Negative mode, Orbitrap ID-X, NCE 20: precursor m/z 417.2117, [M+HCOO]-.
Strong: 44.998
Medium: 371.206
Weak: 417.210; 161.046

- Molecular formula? C19H32O7
- Assign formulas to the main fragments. 371.206 C19H31O7-, 44.998 CHO2-
- Compound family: Lipids and lipid-like molecules / Prenol lipids
- npclassifier: Terpenoids > Apocarotenoids > Megastigmanes
- Structure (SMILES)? CC(=O)C=CC1C(C)CC(OC2OC(CO)C(O)C(O)C2O)CC1(C)C
